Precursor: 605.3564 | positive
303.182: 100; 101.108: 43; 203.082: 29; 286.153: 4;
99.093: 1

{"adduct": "[2M+H]+", "neutral_mass": "302.1743", "formula": "C16H22N4O2", "name": "5-[4-(2-methylpiperazin-1-yl)-4-oxobutyl]-2,3-dihydro-1H-1,3-benzodiazol-2-one", "smiles": "CC1CNCCN1C(=O)CCCc1ccc2[nH]c(=O)[nH]c2c1", "instrument": "Bruker timsTOF Pro 2", "collision_energy": "20/40/60 eV combined", "ccs": "238.8"}
